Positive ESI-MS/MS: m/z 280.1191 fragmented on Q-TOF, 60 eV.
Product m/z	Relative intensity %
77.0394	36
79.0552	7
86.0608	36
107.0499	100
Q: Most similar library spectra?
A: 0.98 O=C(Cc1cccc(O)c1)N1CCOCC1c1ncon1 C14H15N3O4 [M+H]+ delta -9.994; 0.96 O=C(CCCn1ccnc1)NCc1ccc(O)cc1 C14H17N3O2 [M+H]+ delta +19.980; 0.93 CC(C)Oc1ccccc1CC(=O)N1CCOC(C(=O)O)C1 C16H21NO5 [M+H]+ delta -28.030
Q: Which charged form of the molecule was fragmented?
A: [M+H]+
Q: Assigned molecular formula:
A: C14H17NO5
Q: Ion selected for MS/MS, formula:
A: C14H18NO5+
Q: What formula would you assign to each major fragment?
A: 107.0499 C7H7O+; 86.0608 C4H8NO+; 79.0552 C6H7+; 77.0394 C6H5+
Q: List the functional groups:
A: carboxylic acid; amide; phenol; benzene ring; morpholine
Q: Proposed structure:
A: O=C(O)CC1COCCN1C(=O)Cc1ccc(O)cc1
